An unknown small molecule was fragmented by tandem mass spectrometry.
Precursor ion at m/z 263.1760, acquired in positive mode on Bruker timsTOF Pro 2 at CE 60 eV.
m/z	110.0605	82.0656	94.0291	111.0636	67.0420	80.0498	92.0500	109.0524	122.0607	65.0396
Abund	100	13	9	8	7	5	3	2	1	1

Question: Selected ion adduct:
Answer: [M+H]+
Question: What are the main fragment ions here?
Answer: 110.0605 C6H8NO+; 94.0291 C5H4NO+; 82.0656 C5H8N+
Question: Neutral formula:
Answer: C15H22N2O2
Question: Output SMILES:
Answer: Cc1ccc(OCC(=O)NC2CCCCCC2)cn1
Question: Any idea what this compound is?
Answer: N-cycloheptyl-2-[(6-methylpyridin-3-yl)oxy]acetamide
